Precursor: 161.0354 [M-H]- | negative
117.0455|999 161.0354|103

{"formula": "C8H6N2O2", "neutral_losses": "CO2 (carbon dioxide) to 117.0455", "rdbe": "7", "smiles": "O=C(O)c1c[nH]c2cccnc12", "instrument": "Orbitrap ID-X", "collision_energy": "NCE 30"}
